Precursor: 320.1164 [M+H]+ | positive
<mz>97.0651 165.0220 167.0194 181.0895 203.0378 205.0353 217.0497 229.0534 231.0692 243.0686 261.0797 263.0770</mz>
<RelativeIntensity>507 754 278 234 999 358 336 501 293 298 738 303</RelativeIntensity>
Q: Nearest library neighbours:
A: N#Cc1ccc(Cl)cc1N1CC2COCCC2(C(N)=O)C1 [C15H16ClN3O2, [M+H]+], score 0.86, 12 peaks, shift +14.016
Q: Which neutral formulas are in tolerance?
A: C16H18ClN3O2 (+1.2 ppm), C11H21ClF3N3S (-1.7 ppm), C14H22FNO2S2 (+4.8 ppm), C9H15ClFN9O (+6.0 ppm); 55 CHNOPSFCl formulas within 10 ppm
Q: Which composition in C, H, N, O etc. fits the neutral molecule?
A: C16H18ClN3O2
Q: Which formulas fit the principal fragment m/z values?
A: 261.0797 C14H14ClN2O+, 229.0534 C13H10ClN2+, 203.0378 C11H8ClN2+, 165.0220 C8H6ClN2+, 97.0651 C6H9O+
Q: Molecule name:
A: (3aR,7aR)-2-(5-chloro-2-cyanophenyl)-N-methyl-octahydropyrano[3,4-c]pyrrole-7a-carboxamide
Q: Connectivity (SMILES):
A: CNC(=O)C12CCOCC1CN(c1cc(Cl)ccc1C#N)C2
Q: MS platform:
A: Bruker timsTOF Pro 2
Q: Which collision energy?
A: 40 eV
Q: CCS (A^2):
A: 171.0
